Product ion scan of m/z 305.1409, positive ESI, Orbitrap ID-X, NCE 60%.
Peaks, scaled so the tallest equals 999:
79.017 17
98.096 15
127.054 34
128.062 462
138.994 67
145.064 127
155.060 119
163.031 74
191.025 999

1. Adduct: [M+H]+
2. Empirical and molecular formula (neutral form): C17H21ClN2O
3. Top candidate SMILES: Clc1cccc(-c2ccc(CNCC3CCNCC3)o2)c1
